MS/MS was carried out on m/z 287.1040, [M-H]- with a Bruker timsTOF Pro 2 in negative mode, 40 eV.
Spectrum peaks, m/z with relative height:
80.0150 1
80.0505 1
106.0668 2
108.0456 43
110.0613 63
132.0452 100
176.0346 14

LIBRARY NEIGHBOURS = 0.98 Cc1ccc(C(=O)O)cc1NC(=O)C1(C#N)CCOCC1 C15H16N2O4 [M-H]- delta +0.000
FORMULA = C15H16N2O4
SMILES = Cc1ccc(NC(=O)C2(C#N)CCOCC2)cc1C(=O)O
